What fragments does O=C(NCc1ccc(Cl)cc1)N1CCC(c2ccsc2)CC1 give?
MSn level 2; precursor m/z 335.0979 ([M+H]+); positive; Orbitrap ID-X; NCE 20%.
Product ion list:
84.0806, 2 = C5H10N+ / 125.0151, 8 = C7H6Cl+ / 168.0840, 100 = C9H14NS+ / 194.0632, 36 = C10H12NOS+ / 335.0973, 32 = C17H20ClN2OS+
